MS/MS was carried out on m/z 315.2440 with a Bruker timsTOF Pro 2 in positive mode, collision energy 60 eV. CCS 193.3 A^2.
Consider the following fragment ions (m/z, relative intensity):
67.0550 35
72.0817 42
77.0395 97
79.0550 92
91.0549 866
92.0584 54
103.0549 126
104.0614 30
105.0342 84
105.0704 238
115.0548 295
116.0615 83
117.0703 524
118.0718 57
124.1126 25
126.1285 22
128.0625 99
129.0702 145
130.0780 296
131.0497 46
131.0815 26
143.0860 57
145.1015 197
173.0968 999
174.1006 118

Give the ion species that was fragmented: [M+H]+
Neutral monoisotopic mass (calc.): 314.2358
Formula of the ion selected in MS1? C20H31N2O+
What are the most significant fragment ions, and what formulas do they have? 173.0968 C12H13O+; 130.0780 C10H10+; 117.0703 C9H9+; 115.0548 C9H7+; 91.0549 C7H7+
Assign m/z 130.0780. C10H10+
Name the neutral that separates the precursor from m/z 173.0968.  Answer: C8H18N2
Do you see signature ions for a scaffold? 91.0549 = benzyl/tropylium; 77.0395 = phenyl
Determine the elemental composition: C20H30N2O
What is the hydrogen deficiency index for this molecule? 7
Functional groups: amide; tertiary amine; benzene ring; piperidine
Enter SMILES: C1CCN(CC)CC1CNC(=O)c1ccc(C2CCCC2)cc1
